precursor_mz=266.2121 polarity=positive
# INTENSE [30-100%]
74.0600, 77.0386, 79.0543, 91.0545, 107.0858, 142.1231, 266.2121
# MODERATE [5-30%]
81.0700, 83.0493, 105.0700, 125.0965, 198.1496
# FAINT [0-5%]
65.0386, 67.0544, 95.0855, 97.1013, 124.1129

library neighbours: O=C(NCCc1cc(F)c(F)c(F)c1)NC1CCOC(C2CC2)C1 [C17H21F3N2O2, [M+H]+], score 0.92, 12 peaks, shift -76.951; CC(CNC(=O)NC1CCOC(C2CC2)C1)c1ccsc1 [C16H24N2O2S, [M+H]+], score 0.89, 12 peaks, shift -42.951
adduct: [M+H]+
formula: C16H27NO2
groups: amide
smiles: O=C(CCC1CCCC1)NC1CCOC(C2CC2)C1
instrument: Bruker timsTOF Pro 2
collision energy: stepped 20/40/60 eV
ccs: 168.2
